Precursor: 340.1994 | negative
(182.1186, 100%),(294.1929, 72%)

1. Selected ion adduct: [M+HCOO]-
2. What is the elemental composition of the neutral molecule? C14H25N5O2
3. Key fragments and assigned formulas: 294.1929 C14H24N5O2-, 182.1186 C10H16NO2-
4. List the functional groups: alcohol; urea
5. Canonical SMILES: Cc1c(NC(=O)NC(C)(CO)C2CCCCC2)nnn1C
6. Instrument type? Bruker timsTOF Pro 2
7. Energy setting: 20 eV
8. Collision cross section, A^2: 186.8
